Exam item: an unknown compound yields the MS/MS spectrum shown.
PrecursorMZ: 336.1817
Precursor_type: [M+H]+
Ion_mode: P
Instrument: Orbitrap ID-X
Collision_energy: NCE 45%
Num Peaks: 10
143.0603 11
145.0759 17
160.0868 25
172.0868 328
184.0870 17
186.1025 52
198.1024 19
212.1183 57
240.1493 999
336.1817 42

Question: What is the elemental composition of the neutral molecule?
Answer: C19H21N5O
Question: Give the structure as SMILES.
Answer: Cc1nnc(N2CCC(COc3cnccn3)CC2)c2ccccc12
